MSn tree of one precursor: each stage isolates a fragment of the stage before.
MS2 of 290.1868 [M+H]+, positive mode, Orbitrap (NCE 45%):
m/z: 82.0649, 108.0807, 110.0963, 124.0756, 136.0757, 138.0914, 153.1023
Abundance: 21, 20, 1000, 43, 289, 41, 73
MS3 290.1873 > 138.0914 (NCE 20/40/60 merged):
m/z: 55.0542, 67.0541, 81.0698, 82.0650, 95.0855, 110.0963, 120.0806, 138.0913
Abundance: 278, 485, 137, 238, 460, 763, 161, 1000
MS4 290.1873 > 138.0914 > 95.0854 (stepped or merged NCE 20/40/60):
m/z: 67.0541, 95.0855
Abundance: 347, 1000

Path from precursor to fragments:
C16H24N3O2+ -(C8H12N2O)-> C8H12NO+ -(CHNO)-> C7H11+
Candidate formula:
C16H23N3O2
Which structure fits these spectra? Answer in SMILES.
COc1cc(CCNC(=O)C23CCCC2NCC3)ccn1
